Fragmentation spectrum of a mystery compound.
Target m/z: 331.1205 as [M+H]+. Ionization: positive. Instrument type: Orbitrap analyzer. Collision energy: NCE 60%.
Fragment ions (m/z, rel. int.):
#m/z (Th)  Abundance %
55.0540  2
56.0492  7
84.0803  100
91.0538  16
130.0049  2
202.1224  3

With [M+H]+ as the ion type, we get M = 331.1205 - 1.0073 = 330.1132.
29 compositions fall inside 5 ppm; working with C18H19ClN2O2 (-0.9 ppm; RDBE 10).
The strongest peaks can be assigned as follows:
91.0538 C7H7+, loss of C11H13ClN2O2; benzyl/tropylium
84.0803 C5H10N+, loss of C13H10ClNO2; tetrahydropyridinium (piperidine type)
56.0492 C3H6N+, loss of C15H14ClNO2
These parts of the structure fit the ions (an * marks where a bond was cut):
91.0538 *Cc1ccccc1
84.0803 *C1CCCN(*)C1
Pretty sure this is C1(Oc2ccncc2Cl)CCCN(C(=O)Cc2ccccc2)C1 - formula checks out as C18H19ClN2O2.
